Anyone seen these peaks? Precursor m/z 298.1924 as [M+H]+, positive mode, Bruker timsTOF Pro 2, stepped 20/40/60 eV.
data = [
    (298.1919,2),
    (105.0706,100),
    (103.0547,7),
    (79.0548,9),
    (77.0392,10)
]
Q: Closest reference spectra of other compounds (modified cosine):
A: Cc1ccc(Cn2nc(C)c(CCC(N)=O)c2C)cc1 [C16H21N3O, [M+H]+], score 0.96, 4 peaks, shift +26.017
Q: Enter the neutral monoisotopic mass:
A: 297.1841
Q: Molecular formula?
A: C18H23N3O
Q: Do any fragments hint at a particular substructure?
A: 77.0392 = phenyl
Q: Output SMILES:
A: Cc1cccc(Cn2nc(C(C)(C)C)c(CCC#N)c2O)c1
